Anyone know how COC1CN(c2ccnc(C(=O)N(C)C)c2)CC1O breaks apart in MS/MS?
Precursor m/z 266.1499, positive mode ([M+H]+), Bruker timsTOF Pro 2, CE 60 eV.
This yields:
mz	Rel. Int.	assignment
68.050	266	C4H6N+
78.035	999	C5H4N+
80.050	884	C5H6N+
105.045	583	C6H5N2+
106.053	522	C6H6N2+
106.066	325
107.060	610	C6H7N2+
116.050	395
119.061	344	C7H7N2+
131.061	352	C8H7N2+
132.069	312	C8H8N2+
133.076	269	C8H9N2+
134.048	269	C7H6N2O+
142.053	251	C9H6N2+
143.061	357	C9H7N2+
